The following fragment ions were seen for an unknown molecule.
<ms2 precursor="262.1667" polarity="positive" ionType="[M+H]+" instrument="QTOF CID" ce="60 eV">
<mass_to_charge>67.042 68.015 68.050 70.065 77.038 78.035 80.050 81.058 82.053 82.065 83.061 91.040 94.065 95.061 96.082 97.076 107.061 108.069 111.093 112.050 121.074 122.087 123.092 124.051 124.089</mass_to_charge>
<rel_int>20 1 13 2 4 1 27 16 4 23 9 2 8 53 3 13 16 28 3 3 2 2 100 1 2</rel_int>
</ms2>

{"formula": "C13H19N5O", "smiles": "c1nc(NCc2cn(C)nc2CC)cc(OCC)n1"}
